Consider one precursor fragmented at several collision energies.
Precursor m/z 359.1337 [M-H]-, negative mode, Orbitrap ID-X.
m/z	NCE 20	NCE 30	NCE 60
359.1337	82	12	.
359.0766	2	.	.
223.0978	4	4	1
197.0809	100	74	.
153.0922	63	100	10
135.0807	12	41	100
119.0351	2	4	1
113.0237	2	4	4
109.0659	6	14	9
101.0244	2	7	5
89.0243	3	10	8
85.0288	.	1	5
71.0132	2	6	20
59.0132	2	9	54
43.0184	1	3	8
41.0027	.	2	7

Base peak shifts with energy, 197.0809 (C10H13O4-) first, then 135.0807 (C9H11O-) at the top of the ramp.
1. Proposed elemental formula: C16H24O9
2. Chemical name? 8-Epideoxyloganic acid
3. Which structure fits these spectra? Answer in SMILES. CC1CCC2C(C(=O)O)=COC(OC3OC(CO)C(O)C(O)C3O)C12
